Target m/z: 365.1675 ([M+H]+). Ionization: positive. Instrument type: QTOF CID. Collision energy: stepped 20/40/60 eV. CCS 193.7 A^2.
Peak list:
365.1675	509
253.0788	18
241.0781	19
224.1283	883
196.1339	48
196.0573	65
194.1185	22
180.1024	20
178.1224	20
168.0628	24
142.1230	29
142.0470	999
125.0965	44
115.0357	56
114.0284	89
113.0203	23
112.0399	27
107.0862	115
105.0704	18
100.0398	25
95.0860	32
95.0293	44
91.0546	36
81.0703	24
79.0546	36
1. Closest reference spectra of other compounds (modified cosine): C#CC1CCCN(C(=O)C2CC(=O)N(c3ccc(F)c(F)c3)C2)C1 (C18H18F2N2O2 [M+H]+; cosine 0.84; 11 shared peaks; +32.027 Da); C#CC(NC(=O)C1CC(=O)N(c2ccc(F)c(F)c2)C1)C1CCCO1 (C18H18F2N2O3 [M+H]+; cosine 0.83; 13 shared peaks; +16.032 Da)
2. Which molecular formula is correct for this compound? C19H22F2N2O3
3. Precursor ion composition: C19H23F2N2O3+
4. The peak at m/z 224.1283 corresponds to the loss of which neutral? C7H5F2N
5. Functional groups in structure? amide, lactam, benzene ring, aryl fluoride
6. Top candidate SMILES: O=C(C1CC(=O)N(c2cc(F)cc(F)c2)C1)N1CC(C2CCOCC2)C1
